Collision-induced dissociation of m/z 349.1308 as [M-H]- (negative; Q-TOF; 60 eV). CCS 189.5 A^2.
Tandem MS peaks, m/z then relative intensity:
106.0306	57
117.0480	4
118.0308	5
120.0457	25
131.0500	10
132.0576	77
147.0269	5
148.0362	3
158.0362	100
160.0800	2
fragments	132.0576 C7H6N3-; 118.0308 C7H4NO-; 117.0480 C7H5N2-; 106.0306 C6H4NO-
formula	C19H18N4O3
groups	amide, lactam, benzene ring, imidazole
smiles	CCCn1c(NC(=O)c2ccc3c(c2)OCC(=O)N3)nc2ccccc21
